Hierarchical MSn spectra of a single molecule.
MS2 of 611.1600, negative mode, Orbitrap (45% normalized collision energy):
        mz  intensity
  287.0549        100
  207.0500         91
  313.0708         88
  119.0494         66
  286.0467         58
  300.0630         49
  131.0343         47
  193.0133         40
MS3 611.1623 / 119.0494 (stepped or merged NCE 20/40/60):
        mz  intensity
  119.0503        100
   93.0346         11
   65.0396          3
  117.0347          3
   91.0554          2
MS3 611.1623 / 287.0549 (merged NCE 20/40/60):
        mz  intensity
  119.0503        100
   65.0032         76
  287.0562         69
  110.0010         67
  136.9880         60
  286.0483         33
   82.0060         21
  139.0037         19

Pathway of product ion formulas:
C27H31O16-, minus C19H24O15 gives C8H7O-
C27H31O16-, minus C12H20O10 gives C15H11O6-
Q: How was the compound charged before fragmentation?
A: [M-H]-
Q: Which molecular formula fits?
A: C27H32O16
Q: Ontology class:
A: Organic oxygen compounds > Organooxygen compounds > Carbohydrates and carbohydrate conjugates
Q: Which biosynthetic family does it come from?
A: Shikimates and Phenylpropanoids > Flavonoids > Chalcones
Q: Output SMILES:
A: O1C(CO)C(O)C(O)C(O)C1C1=C(O)C(=C(O)C=Cc2ccc(O)cc2)C(=O)C(O)(C2OC(CO)C(O)C(O)C2O)C1=O
Q: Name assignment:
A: Hydroxysafflor Yellow A
Q: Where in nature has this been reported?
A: Carthamus tinctorius
